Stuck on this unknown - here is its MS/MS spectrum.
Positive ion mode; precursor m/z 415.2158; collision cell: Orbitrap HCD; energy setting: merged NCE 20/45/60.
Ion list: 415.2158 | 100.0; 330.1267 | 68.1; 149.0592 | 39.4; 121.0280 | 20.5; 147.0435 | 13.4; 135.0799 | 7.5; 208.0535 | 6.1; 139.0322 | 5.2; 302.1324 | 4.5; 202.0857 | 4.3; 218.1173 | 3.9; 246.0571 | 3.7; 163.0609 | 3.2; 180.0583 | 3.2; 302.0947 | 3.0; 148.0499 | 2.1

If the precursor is [M+H]+, then M = 415.2158 - 1.0073 = 414.2085 Da.
Accurate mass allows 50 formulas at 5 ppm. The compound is C22H30N4O2S (-1.0 ppm, 10 rings plus double bonds).
Peak-by-peak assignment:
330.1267 C17H20N3O2S+, loss of piperidine (C5H11N)
302.1324 C16H20N3OS+, loss of C6H11NO
218.1173 C13H16NO2+, loss of C9H15N3S
208.0535 C9H10N3OS+, loss of C13H21NO
202.0857 C12H12NO2+, loss of C10H19N3S
149.0592 C9H9O2+, loss of C13H22N4S
147.0435 C9H7O2+, loss of C13H24N4S
139.0322 C6H7N2S+, loss of C16H24N2O2
121.0280 C7H5O2+, loss of C15H26N4S
Interpreted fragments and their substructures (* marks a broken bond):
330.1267 *Cc1csc(N2CCN(C(=O)c3ccc(OCC)cc3)CC2)n1
218.1173 *CCN(CC*)C(=O)c1ccc(OCC)cc1
208.0535 *Cc1csc(N2CCN(C(*)=O)CC2)n1
149.0592 *C(=O)c1ccc(OCC)cc1
Name: 1-(4-ETHOXYBENZOYL)-4-{4-[(PIPERIDIN-1-YL)METHYL]-1,3-THIAZOL-2-YL}PIPERAZINE; Formula: C22H30N4O2S; SMILES: CCOc1ccc(C(=O)N2CCN(c3nc(CN4CCCCC4)cs3)CC2)cc1
